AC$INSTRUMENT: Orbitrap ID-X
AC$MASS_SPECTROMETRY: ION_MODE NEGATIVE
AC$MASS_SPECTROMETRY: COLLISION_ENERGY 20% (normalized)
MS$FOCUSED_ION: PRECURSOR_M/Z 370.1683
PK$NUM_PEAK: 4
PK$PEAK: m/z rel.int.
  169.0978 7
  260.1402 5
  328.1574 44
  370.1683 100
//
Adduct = [M-H]-
Formula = C19H22FN5O2
Precursor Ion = C19H21FN5O2-
Rdbe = 11
Smiles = CC(=O)NCC(=O)NC1CCN(c2ccc(-c3cccc(F)c3)nn2)CC1
